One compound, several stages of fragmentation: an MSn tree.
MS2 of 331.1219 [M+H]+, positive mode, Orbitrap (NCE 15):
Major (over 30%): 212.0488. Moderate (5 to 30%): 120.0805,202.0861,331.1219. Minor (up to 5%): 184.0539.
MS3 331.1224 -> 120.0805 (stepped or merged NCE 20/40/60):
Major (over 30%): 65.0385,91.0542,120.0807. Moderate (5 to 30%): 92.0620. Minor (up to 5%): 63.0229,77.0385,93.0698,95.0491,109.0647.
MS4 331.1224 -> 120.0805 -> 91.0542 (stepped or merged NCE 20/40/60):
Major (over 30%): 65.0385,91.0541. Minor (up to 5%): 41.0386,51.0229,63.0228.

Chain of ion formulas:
C16H19N4O2S+ -(C8H9N3O2S)-> C8H10N+ -(CH3N)-> C7H7+
formula	C16H18N4O2S
smiles	CCc1nnc(NC(=O)C2CC(=O)N(c3cccc(C)c3)C2)s1
name	N-(5-ethyl-1,3,4-thiadiazol-2-yl)-1-(3-methylphenyl)-5-oxopyrrolidine-3-carboxamide
